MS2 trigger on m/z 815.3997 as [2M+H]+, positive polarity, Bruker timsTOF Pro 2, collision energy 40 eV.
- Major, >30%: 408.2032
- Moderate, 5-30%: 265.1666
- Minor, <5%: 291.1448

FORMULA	C22H25N5O3
RDBE	13
SMILES	O=C(c1cc2ccccc2[nH]1)N1CCCC(n2ncc(N3CCC(O)C3)cc2=O)C1
NAME	5-[(3S)-3-hydroxypyrrolidin-1-yl]-2-[1-(1H-indole-2-carbonyl)piperidin-3-yl]-2,3-dihydropyridazin-3-one
